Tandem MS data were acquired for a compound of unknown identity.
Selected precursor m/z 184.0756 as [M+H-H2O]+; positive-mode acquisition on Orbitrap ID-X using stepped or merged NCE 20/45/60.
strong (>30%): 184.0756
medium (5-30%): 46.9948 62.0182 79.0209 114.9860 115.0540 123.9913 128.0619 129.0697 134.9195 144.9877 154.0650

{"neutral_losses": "CH2O (formaldehyde) to 154.0650", "formula": "C12H11NO2", "smiles": "Cn1ccc(C(=O)O)c1-c1ccccc1"}
